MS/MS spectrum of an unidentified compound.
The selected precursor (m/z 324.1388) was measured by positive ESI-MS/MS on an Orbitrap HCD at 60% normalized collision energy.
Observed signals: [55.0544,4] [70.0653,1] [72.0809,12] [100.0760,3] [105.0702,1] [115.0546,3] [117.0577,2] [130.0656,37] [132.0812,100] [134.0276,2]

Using [M+H]+, the arithmetic 324.1388 - 1.0073 gives 323.1315 Da for M.
21 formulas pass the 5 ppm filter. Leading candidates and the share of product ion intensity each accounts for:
C23H17NO +1.6 ppm, 99%
C13H15F2N7O +2.8 ppm, 100%
C15H21N3O3S +3.6 ppm, 100%
While C15H21N3O3S and C13H15F2N7O explain an equal share of the peaks, the assignment goes to C15H21N3O3S (+3.6 ppm, RDBE 7).
Key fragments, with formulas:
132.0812 C9H10N+, loss of C6H12N2O3S
130.0656 C9H8N+, loss of C6H14N2O3S
100.0760 C5H10NO+, loss of C10H12N2O2S
72.0809 C4H10N+, loss of C11H12N2O3S
55.0544 C4H7+, loss of C11H15N3O3S
For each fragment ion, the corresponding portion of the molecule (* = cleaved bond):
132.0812 *C1Cc2ccccc2CN1*
130.0656 *C1Cc2ccccc2CN1*
100.0760 *C(=O)N1CCCC1
72.0809 *N1CCCC1
These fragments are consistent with N-methyl-3-(pyrrolidine-1-carbonyl)-1,2,3,4-tetrahydroisoquinoline-2-sulfonamide, C15H21N3O3S (CNS(=O)(=O)N1Cc2ccccc2CC1C(=O)N1CCCC1).
